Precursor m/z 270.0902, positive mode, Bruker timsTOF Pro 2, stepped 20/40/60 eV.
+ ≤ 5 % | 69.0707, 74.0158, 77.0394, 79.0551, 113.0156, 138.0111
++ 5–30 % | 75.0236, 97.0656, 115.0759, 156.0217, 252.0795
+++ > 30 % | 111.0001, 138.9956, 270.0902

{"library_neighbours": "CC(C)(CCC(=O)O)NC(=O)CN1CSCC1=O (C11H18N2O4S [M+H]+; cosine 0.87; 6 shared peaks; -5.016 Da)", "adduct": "[M+H]+", "candidate_formulas": "C6H16ClN7OS (+1.4 ppm), C11H15N3O3S (-1.8 ppm), C13H16ClNO3 (+3.9 ppm), C10H20ClNO3S (-8.6 ppm); 27 CHNOPSFCl formulas within 10 ppm", "formula": "C13H16ClNO3", "groups": "amide, alcohol, benzene ring, aryl chloride", "smiles": "O1CCC(CCO)(NC(=O)c2ccc(Cl)cc2)C1"}
